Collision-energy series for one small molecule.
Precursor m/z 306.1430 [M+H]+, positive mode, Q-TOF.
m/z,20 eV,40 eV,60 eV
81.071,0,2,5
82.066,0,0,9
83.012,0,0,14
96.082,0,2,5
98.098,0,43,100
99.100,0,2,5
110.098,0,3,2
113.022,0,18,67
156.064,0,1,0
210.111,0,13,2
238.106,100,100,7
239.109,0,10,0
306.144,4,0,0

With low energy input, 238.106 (C10H15F3NO2+) is the prominent product ion; with high energy input, 98.098 (C6H12N+) is.
- Label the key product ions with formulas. 238.106 C10H15F3NO2+, 210.111 C9H15F3NO+, 113.022 C3H4F3O+, 98.098 C6H12N+, 83.012 C4H3O2+
- Proposed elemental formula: C13H18F3N3O2
- Deduced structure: O=C(COCC(F)(F)F)N1CCCCC1Cn1cccn1
